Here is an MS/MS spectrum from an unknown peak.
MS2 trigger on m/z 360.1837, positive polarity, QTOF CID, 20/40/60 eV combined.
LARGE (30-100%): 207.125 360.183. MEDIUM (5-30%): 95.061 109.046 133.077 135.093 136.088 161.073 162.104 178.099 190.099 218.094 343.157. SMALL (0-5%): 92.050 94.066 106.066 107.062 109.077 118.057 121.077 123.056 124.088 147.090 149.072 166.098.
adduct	[M+H]+
neutral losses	H3N (ammonia) to 343.157
formula	C18H22FN5O2
smiles	Cn1cc(C2CN(CC(=O)NCc3ccccc3F)CC2C(N)=O)cn1
